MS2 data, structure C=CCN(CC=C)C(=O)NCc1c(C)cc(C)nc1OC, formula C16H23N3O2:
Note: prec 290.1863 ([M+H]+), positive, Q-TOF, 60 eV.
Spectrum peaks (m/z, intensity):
Mass Abund ion
77.0390 81 C6H5+
79.0546 38 C6H7+
80.0497 13 C5H6N+
91.0545 76 C7H7+
92.0497 18 C6H6N+
93.0569 9 C6H7N+
93.0701 41
94.0664 19 C6H8N+
106.0655 86 C7H8N+
107.0732 96 C7H9N+
116.0500 26 C8H6N+
117.0563 15 C8H7N+
118.0657 26 C8H8N+
120.0810 100 C8H10N+
122.0968 48 C8H12N+
123.0675 13 C7H9NO+
134.0608 25 C8H8NO+
135.0683 70 C8H9NO+
149.0716 21 C8H9N2O+
150.0920 38 C9H12NO+
CCS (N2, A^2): 169.5
